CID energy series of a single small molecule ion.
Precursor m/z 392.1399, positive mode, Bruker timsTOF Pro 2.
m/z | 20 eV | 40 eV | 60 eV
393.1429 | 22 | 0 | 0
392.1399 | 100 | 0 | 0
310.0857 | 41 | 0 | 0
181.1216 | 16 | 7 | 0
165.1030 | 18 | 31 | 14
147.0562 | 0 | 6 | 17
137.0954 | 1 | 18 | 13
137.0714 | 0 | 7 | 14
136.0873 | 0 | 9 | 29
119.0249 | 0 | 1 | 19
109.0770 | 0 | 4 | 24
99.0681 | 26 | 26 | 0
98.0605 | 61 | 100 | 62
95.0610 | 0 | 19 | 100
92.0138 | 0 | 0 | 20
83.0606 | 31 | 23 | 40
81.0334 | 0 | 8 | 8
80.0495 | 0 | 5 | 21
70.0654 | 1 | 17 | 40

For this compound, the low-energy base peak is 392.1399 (C17H22N5O4S+) and the high-energy base peak is 95.0610 (C5H7N2+).
Question: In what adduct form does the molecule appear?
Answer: [M+H]+
Question: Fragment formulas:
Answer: 310.0857 C13H16N3O4S+; 165.1030 C9H13N2O+; 147.0562 C8H7N2O+; 137.0714 C7H9N2O+; 136.0873 C7H10N3+; 119.0249 C6H3N2O+; 109.0770 C6H9N2+; 98.0605 C5H8NO+
Question: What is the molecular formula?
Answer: C17H21N5O4S
Question: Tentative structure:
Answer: CCc1noc2ncc(S(=O)(=O)NC3CCCOC3c3cnn(C)c3)cc12
